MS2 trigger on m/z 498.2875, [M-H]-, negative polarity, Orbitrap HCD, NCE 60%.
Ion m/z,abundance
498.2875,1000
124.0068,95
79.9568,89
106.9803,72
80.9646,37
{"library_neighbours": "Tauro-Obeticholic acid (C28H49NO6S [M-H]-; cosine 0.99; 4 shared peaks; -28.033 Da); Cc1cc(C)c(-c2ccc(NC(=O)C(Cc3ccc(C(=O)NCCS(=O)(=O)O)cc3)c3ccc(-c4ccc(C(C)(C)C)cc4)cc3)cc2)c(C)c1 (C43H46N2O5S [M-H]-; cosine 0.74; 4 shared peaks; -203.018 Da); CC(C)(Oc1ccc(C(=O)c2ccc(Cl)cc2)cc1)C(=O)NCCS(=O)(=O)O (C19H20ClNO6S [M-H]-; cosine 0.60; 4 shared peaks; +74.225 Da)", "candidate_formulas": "C30H37N5O2 (+0.1 ppm), C19H42FN7O5S (-0.9 ppm), C26H45NO6S (-4.0 ppm), C24H39F2N5O4 (-4.5 ppm); 53 CHNOPSFCl formulas within 5 ppm", "formula": "C26H45NO6S", "fragments": "124.0068 C2H6NO3S-, 106.9803 C2H3O3S-, 80.9646 HO3S-, 79.9568 O3S-", "diagnostic_ions": "124.0068 = taurine, 79.9568 = SO3 radical anion", "rdbe": "5", "class": "Bile acids, alcohols and derivatives", "np_class": "Terpenoids > Steroids > Cholane steroids", "smiles": "CC(CCC(=O)NCCS(=O)(=O)O)C1CCC2C3C(O)CC4CC(O)CCC4(C)C3CCC12C", "reported_from": "Homo sapiens"}
